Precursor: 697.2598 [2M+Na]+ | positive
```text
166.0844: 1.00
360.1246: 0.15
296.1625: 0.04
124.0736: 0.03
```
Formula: C17H23NO4S
Fragments: 360.1246 C17H23NNaO4S+, 166.0844 C7H13NNaO2+
Smiles: O=C(CS(=O)(=O)C1CCCc2ccccc21)NCC1CCCO1
Instrument: Bruker timsTOF Pro 2
Collision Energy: 40 eV
Ccs: 252.3
